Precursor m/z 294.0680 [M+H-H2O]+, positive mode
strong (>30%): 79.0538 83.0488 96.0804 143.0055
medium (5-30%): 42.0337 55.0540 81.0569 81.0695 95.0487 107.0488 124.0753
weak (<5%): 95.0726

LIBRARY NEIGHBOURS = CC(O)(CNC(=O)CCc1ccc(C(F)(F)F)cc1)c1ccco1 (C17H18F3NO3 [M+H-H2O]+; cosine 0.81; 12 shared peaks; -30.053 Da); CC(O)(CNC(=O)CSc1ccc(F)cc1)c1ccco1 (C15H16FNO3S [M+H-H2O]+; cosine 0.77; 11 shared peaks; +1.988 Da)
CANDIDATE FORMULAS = C11H13F4N3OS (-0.8 ppm), C15H15ClFNO3 (-3.7 ppm), C8H14F5N3O2S (-4.5 ppm), C6H16F3N5O2S2 (+4.9 ppm); 29 CHNOPSFCl formulas within 5 ppm
FORMULA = C15H15ClFNO3
FRAGMENTS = 143.0055 C7H5ClF+; 124.0753 C7H10NO+; 107.0488 C7H7O+; 96.0804 C6H10N+; 83.0488 C5H7O+; 81.0695 C6H9+; 79.0538 C6H7+; 55.0540 C4H7+
SMILES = CC(O)(CNC(=O)Cc1c(F)cccc1Cl)c1ccco1
INSTRUMENT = Orbitrap ID-X
COLLISION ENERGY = 60% (normalized)
